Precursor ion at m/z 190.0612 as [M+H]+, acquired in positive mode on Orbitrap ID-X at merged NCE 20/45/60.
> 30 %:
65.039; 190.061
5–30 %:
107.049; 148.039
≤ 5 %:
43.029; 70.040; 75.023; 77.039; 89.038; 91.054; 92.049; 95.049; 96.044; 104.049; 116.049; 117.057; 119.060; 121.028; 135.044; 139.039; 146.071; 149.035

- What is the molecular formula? C9H7N3O2
- Structure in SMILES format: n1cn(-c2ccc(C(=O)O)cc2)cn1
